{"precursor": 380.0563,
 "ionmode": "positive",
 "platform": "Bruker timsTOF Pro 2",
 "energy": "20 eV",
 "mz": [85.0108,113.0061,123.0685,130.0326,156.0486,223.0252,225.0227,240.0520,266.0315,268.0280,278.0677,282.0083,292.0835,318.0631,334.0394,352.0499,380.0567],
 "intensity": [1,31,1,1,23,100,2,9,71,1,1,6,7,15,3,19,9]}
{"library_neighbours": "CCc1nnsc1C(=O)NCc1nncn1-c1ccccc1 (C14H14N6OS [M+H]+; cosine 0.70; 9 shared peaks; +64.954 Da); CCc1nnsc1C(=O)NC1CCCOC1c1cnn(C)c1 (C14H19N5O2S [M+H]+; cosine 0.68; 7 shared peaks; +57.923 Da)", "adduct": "[M+H]+", "formula": "C13H13ClF3N5OS", "fragments": "318.0631 C11H11F3N5OS+; 223.0252 C8H7ClF3N2+", "name": "N-(2-{[3-chloro-5-(trifluoromethyl)pyridin-2-yl]amino}ethyl)-4-ethyl-1,2,3-thiadiazole-5-carboxamide", "smiles": "CCc1nnsc1C(=O)NCCNc1ncc(C(F)(F)F)cc1Cl"}
